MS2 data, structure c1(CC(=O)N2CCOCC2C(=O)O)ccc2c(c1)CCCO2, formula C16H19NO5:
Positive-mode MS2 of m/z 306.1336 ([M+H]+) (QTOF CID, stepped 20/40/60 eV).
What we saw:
ABUNDANT, > 30 % at m/z 132.066	147.081.
LESS ABUNDANT, 5–30 % at m/z 86.060	91.055	119.050	306.134.
CCS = 172.4
